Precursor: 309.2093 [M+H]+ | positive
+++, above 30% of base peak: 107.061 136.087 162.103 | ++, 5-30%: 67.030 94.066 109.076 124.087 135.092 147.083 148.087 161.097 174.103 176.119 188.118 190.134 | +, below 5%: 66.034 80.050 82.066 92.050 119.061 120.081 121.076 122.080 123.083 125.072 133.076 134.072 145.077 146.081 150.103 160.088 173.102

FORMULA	C16H25FN4O
FRAGMENTS	190.134 C11H16N3+, 188.118 C11H14N3+, 162.103 C9H12N3+, 148.087 C8H10N3+, 136.087 C7H10N3+, 124.087 C6H10N3+, 109.076 C6H9N2+, 107.061 C6H7N2+
SMILES	Cc1cc(C)nc(N2CCCC(N(C)C(=O)C(C)(C)F)C2)n1
INSTRUMENT	Bruker timsTOF Pro 2
COLLISION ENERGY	60 eV
CCS	171.1
